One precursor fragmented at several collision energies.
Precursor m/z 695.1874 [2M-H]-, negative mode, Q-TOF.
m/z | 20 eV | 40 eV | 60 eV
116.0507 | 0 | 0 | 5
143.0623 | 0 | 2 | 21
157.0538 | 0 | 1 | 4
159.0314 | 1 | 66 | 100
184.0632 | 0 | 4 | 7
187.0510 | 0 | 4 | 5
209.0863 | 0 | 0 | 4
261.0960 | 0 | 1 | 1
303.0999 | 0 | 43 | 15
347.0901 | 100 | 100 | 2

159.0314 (C7H3N4O-) becomes the base peak at high energy, while 347.0901 (C17H11N6O3-) holds that role at low energy.
formula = C17H12N6O3
smiles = O=C(O)c1cc(C(=O)Nc2ccc3[nH]nnc3c2)n(-c2ccccc2)n1
name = 5-[(1H-1,2,3-benzotriazol-5-yl)carbamoyl]-1-phenyl-1H-pyrazole-3-carboxylic acid
